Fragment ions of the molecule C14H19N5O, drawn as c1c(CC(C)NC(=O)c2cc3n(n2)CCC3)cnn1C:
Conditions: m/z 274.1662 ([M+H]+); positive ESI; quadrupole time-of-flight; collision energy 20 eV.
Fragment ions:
95.061,0.11 [C5H7N2+] 123.092,1.00 [C7H11N2+] 135.056,0.36 [C7H7N2O+] 152.082,0.03 [C7H10N3O+] 274.167,0.24 [C14H20N5O+]
